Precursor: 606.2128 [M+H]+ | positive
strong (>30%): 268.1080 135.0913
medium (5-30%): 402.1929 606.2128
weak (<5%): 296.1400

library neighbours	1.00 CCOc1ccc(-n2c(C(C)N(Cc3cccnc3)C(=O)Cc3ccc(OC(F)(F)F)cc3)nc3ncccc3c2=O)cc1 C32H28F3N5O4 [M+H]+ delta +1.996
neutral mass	605.2050
formula	C32H27F4N5O3
fragments	402.1929 C23H24N5O2+, 268.1080 C15H14N3O2+, 135.0913 C8H11N2+
smiles	CCOc1ccc(-n2c(C(C)N(Cc3cccnc3)C(=O)Cc3ccc(F)c(C(F)(F)F)c3)nc3ncccc3c2=O)cc1
instrument	Orbitrap ID-X
collision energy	NCE 20%
